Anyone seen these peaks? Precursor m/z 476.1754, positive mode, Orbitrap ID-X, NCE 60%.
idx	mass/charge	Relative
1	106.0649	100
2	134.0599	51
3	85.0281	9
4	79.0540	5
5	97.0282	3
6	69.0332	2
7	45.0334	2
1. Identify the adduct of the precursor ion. [M+H]+
2. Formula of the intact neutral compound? C20H29NO12
3. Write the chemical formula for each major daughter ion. 134.0599 C8H8NO+, 106.0649 C7H8N+, 85.0281 C4H5O2+, 79.0540 C6H7+
4. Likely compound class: Fatty Acyls / Fatty acyl glycosides
5. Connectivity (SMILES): O=C(N)C(OC1OC(COC2OC(CO)C(O)C(O)C2O)C(O)C(O)C1O)c1ccccc1
